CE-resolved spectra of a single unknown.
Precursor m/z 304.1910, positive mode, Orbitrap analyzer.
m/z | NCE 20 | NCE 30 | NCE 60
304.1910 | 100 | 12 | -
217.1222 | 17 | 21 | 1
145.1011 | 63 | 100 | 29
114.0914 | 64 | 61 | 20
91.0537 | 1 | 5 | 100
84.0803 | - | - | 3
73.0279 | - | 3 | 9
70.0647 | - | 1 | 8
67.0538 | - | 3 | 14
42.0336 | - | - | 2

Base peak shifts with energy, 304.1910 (C18H26NO3+) first, then 91.0537 (C7H7+) at the top of the ramp.
Ionized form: [M+H]+. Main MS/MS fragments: 217.1222 C14H17O2+, 145.1011 C11H13+, 114.0914 C6H12NO+, 91.0537 C7H7+, 67.0538 C5H7+. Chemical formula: C18H25NO3. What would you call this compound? 2-(4-morpholinyl)ethyl 1-phenylcyclopentanecarboxylate. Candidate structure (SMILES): O=C(OCCN1CCOCC1)C1(c2ccccc2)CCCC1.
